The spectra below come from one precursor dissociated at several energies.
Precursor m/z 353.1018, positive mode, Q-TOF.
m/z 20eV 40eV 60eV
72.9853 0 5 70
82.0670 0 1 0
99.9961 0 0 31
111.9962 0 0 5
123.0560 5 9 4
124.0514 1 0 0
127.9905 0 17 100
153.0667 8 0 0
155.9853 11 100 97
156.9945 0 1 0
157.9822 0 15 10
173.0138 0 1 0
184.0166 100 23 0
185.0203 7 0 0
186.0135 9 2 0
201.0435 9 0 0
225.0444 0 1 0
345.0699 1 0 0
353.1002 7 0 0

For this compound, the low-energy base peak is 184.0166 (C8H7ClNO2+) and the high-energy base peak is 127.9905 (C5H3ClNO+).
Which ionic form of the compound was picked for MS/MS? [M+H]+
Identify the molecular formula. C15H17ClN4O4
Connectivity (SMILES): CCOc1ncc(C(=O)NC2(c3ncon3)CCOCC2)cc1Cl
